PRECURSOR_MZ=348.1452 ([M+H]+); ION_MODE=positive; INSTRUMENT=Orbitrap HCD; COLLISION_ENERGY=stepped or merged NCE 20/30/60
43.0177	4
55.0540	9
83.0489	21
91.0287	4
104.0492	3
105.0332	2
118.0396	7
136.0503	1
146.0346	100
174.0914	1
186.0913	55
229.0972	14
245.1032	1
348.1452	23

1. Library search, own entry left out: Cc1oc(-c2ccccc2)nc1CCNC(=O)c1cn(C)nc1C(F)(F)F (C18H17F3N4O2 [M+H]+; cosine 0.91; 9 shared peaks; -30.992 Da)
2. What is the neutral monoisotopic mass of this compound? 347.1382
3. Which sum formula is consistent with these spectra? C19H17N5O2
4. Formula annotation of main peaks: 229.0972 C13H13N2O2+; 186.0913 C12H12NO+; 146.0346 C7H4N3O+; 118.0396 C6H4N3+; 43.0177 C2H3O+
5. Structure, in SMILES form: Cc1oc(-c2ccccc2)nc1CCNC(=O)c1cnn2ccncc12
